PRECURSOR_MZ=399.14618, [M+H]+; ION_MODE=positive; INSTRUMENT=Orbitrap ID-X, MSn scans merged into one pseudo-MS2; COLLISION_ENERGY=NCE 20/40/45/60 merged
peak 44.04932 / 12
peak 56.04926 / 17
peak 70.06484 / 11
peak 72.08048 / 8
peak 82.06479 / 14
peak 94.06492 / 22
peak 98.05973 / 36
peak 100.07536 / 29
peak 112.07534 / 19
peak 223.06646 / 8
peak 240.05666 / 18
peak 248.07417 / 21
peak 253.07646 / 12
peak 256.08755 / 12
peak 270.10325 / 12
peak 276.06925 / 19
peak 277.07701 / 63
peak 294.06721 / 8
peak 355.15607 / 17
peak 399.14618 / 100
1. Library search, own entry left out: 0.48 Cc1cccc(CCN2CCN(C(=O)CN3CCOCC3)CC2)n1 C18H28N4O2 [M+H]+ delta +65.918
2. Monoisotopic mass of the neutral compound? 398.1390
3. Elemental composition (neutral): C20H19FN4O4
4. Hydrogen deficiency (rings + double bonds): 13
5. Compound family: Quinoline carboxylic acids
6. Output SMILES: N#Cc1c(N2CC3NCCOC3C2)c(F)cc2c(=O)c(C(=O)O)cn(C3CC3)c12
7. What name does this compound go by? Finafloxacin
